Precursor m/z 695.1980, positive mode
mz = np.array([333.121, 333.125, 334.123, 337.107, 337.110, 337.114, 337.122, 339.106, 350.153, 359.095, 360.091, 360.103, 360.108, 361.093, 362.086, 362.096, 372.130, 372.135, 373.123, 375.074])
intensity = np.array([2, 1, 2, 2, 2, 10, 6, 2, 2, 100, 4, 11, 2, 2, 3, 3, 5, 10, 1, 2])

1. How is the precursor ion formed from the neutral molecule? [2M+Na]+
2. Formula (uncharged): C15H17FN4O2S
3. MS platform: Bruker timsTOF Pro 2
4. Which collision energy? 40 eV
5. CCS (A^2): 252.8
